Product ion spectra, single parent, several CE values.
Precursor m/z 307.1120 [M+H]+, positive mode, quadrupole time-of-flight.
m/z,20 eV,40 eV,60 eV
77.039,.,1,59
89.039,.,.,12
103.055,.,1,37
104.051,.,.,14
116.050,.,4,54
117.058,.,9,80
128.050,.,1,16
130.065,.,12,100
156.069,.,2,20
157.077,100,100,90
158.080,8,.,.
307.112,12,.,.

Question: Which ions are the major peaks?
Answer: 157.077 C10H9N2+; 128.050 C9H6N+; 77.039 C6H5+
Question: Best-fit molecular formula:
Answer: C15H18N2O3S
Question: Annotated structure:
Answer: O=S(=O)(Cc1ccn(-c2ccccc2)n1)CC1CCCO1
